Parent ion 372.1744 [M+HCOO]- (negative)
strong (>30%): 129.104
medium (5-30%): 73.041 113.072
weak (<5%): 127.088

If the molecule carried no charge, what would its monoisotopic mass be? 327.1758. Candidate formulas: C16H23F2N3O2 (+1.1 ppm), C21H26ClN (+2.5 ppm), C10H26ClN7O3 (-7.2 ppm), C12H19F2N9 (+9.3 ppm); 30 CHNOPSFCl formulas within 10 ppm. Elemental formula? C16H23F2N3O2. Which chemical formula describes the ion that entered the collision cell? C17H24F2N3O4-. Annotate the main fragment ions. 129.104 C6H13N2O-, 113.072 C5H9N2O-, 73.041 C2H5N2O-. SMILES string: CCC(NC(=O)NCC(=O)NC(C)(C)C)c1cc(F)ccc1F. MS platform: Bruker timsTOF Pro 2. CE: 60 eV. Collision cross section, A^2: 186.6.
